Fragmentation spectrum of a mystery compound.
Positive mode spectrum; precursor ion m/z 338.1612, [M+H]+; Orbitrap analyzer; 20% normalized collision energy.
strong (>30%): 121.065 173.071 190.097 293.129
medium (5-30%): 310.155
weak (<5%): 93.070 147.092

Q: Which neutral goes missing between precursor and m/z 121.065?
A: C10H11N5O
Q: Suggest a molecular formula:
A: C18H19N5O2
Q: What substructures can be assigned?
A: amide, phenol, benzene ring
Q: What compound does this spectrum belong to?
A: EiM08-39695
Q: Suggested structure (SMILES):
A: c1cc(C(=O)NCCc2ccc(O)cc2)c(-n2cnnn2)c(C)c1C
